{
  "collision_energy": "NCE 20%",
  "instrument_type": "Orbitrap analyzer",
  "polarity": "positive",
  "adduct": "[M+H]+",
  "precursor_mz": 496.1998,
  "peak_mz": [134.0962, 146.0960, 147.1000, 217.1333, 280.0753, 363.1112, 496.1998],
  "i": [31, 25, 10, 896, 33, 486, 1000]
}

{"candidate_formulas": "C17H27F6N5O5 (+1.8 ppm), C25H29N5O4S (-3.0 ppm), C20H41Cl2FNO3PS (+3.9 ppm), C16H28F6N7O2P (-4.3 ppm), C22H32F3NO6S (+4.6 ppm); 139 CHNOPSFCl formulas within 5 ppm", "formula": "C25H29N5O4S", "fragments": "363.1112 C16H19N4O4S+; 280.0753 C12H14N3O3S+; 217.1333 C13H17N2O+; 134.0962 C9H12N+", "groups": "amide, aniline nitrogen, sulfonamide, benzene ring, pyrrolidine", "smiles": "O=C(NCCCN1CCCc2ccccc21)c1nnc(-c2ccc(S(=O)(=O)N3CCCC3)cc2)o1"}
